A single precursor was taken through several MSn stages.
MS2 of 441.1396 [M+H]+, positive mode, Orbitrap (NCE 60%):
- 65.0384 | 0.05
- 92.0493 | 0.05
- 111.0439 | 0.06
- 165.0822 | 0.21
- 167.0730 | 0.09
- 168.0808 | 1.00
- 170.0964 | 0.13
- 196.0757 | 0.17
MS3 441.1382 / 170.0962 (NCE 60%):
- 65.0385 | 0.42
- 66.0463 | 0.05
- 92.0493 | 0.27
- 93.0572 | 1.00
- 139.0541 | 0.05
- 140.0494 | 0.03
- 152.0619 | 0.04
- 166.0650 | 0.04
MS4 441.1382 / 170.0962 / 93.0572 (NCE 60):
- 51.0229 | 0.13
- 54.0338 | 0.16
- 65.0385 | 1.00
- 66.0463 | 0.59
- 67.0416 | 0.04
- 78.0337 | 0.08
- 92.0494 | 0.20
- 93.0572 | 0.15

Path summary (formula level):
C22H22FN4O3S+, minus C10H10FN3O3S gives C12H12N+, minus C6H5 gives C6H7N+
FORMULA: C22H21FN4O3S
SMILES: CN1c2ccc(F)cc2N(CCNC(=O)N(c2ccccc2)c2ccccc2)S1(=O)=O
